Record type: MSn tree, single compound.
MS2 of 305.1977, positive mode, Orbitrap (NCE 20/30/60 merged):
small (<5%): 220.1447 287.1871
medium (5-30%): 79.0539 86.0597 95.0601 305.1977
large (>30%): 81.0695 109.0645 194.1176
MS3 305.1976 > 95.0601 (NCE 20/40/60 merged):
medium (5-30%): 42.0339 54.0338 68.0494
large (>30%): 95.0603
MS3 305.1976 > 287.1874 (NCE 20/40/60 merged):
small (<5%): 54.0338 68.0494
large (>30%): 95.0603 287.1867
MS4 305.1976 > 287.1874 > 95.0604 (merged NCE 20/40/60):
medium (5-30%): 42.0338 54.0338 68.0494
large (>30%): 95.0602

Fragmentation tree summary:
C16H25N4O2+ -(C11H18N2O2)-> C5H7N2+
C16H25N4O2+ -(H2O)-> C16H23N4O+ -(C11H16N2O)-> C5H7N2+
- What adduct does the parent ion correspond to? [M+H]+
- Candidate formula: C16H24N4O2
- Which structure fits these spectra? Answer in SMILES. Cn1cnc(CNC(=O)C2CCCCC2N2CCCC2=O)c1
